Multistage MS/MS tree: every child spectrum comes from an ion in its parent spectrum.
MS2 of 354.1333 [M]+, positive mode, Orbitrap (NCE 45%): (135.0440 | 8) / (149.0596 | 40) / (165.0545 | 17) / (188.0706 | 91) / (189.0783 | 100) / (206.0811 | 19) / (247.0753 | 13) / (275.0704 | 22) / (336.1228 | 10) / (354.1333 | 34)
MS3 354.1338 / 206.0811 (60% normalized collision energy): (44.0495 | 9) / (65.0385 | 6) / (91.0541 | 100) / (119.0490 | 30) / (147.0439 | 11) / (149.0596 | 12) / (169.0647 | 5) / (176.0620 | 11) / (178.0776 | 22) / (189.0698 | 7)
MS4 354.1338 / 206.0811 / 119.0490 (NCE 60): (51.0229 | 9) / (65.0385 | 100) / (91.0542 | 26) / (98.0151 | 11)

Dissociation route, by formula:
C20H20NO5+, minus C9H8O2 gives C11H12NO3+, minus C3H5NO2 gives C8H7O+
Molecular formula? C20H20NO5+
What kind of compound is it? Alkaloids and derivatives > Protoberberine alkaloids and derivatives
Predicted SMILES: C1Oc2ccc3c(c2O1)C[N+]1(C)CCc2cc4c(cc2C1(O)C3)OCO4
What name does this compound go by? Hydroprotopine
